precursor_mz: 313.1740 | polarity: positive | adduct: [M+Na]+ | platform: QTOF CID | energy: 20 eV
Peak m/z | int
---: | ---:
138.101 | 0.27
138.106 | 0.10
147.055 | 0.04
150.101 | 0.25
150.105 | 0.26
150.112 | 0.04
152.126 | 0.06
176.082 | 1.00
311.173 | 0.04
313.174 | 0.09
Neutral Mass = 290.1855
Precursor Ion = C14H22N6NaO+
Fragments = 176.082 C9H10N3O+; 150.101 C6H13N3Na+; 147.055 C8H7N2O+
Formula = C14H22N6O
Rdbe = 7
Groups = tertiary amine, piperidine
Smiles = Cc1noc(CN2CCCC(Cn3nc(C)nc3C)C2)n1
Name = 3-[(3,5-dimethyl-1H-1,2,4-triazol-1-yl)methyl]-1-[(3-methyl-1,2,4-oxadiazol-5-yl)methyl]piperidine
